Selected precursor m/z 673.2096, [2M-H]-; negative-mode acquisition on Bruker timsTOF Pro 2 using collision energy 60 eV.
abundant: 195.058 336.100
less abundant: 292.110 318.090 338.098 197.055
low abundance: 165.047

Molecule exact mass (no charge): 337.1081. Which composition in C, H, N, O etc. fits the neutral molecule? C17H20ClNO4. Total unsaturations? 8. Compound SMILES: O=C(O)C1CC1C(=O)NCC1(c2cccc(Cl)c2)CCOCC1.
